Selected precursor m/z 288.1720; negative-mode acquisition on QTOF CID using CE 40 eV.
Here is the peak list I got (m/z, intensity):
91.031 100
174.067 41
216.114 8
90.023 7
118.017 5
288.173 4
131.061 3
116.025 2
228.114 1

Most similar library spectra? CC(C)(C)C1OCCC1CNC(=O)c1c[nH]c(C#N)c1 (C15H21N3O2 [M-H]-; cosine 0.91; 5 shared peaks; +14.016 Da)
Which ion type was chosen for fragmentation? [M-H]-
Which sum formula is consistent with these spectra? C16H23N3O2
Top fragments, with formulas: 216.114 C12H14N3O-, 174.067 C9H8N3O-, 118.017 C6H2N2O-, 91.031 C5H3N2-, 90.023 C5H2N2-
Which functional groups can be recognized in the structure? amide, methoxy, nitrile
Compound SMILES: C1(NC(=O)c2c[nH]c(C#N)c2)C(C)C(OC)C1(CC)CC
